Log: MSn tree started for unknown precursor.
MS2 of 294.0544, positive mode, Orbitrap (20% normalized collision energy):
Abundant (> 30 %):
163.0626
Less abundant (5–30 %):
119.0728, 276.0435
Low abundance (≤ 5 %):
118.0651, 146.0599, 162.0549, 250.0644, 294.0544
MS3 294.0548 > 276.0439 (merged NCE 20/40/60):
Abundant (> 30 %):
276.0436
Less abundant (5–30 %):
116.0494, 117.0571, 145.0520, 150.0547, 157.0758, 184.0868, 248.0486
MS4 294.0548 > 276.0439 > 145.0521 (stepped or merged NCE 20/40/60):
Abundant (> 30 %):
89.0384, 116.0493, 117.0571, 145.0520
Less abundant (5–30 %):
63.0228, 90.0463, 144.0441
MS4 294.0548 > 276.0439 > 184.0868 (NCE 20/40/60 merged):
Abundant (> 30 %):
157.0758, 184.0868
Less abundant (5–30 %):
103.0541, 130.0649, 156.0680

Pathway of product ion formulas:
C12H12N3O4S+ -(H2O)-> C12H10N3O3S+ -(C3H3N2O2S)-> C9H7NO+
Adduct: [M+H]+
Formula: C12H11N3O4S
Smiles: O=C(O)c1ccc2c(c1)CCN2S(=O)(=O)c1cnc[nH]1
